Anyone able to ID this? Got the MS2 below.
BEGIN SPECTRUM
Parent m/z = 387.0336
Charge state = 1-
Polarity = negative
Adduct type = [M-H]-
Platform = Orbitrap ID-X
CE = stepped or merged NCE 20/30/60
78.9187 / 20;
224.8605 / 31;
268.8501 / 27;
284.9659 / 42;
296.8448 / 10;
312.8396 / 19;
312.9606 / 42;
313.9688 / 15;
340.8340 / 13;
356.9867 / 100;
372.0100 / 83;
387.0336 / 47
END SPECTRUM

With [M-H]- as the ion type, we get M = 387.0336 + 1.0073 = 388.0409.
Elemental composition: C18H17BrN2O3, -3.6 ppm, RDBE 11.
Product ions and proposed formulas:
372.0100 C17H13BrN2O3-, loss of a methyl radical (CH3)
356.9867 C16H10BrN2O3-, loss of C2H6
78.9187 Br-, loss of C18H16N2O3; bromide
Output: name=SGC-GAK-1; formula=C18H17BrN2O3; smiles=COc1cc(Nc2ccnc3ccc(Br)cc23)cc(OC)c1OC
